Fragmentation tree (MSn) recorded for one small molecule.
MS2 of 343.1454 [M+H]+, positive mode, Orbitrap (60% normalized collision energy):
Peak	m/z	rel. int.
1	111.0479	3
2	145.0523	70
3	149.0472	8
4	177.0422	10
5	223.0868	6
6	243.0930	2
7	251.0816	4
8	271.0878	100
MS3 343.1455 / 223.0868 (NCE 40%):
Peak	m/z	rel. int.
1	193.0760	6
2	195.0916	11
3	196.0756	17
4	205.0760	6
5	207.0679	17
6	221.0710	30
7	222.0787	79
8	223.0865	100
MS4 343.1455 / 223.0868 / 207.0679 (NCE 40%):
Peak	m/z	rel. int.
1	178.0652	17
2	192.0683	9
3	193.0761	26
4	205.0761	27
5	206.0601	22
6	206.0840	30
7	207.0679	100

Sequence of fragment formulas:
C19H20FN2O3+, minus C5H9FO2 gives C14H11N2O+, minus H2N gives C14H9NO+
1. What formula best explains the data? C19H19FN2O3
2. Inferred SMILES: CC(C)(O)COc1ccc2c(Oc3ccc(N)cc3F)ccnc2c1
